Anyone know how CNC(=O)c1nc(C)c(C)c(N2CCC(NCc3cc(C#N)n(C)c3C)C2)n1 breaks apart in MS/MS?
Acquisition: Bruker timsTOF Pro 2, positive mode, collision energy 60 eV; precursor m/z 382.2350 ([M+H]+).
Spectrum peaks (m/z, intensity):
HIGH, > 30 %: [133.0765 [C8H9N2+]]
MID, 5–30 %: [118.0529 [C7H6N2+] 132.0686 [C8H8N2+] 163.0981 [C8H11N4+]]
LOW, ≤ 5 %: [77.0384 [C6H5+] 79.0543 [C6H7+] 92.0498 [C6H6N+] 106.0657 [C7H8N+]]
CCS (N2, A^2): 188.5
